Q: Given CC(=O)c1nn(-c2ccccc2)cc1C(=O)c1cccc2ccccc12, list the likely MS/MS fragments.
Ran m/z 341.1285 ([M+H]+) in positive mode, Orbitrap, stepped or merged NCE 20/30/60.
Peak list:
(43.0178 23) = C2H3O+ / (104.0493 3) / (171.0552 17) = C10H7N2O+ / (213.0659 100) = C12H9N2O2+ / (341.1286 9) = C22H17N2O2+
